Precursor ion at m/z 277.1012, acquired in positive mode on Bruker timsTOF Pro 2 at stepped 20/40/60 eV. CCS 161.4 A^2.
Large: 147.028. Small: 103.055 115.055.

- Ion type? [M+H]+
- From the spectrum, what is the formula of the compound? C14H16N2O2S
- Interpreted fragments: 147.028 C9H7S+
- If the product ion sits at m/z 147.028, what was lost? C5H10N2O2
- Any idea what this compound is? 4-[(1-benzothiophen-3-yl)methyl]morpholine-3-carboxamide
- Resolved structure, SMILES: NC(=O)C1COCCN1Cc1csc2ccccc12
